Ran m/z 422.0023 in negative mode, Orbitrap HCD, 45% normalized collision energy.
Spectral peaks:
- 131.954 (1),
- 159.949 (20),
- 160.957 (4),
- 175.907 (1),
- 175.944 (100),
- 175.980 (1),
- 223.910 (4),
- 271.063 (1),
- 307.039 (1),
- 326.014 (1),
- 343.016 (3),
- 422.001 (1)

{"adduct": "[M-H]-", "fragments": "223.910 C6H2Cl2O3S-; 160.957 C6H3Cl2O-", "formula": "C19H15Cl2NO4S", "rdbe": "12", "groups": "phenol; methoxy; aniline nitrogen; sulfonamide; benzene ring; aryl chloride", "smiles": "COc1ccc(-c2ccccc2)cc1NS(=O)(=O)c1cc(Cl)cc(Cl)c1O"}
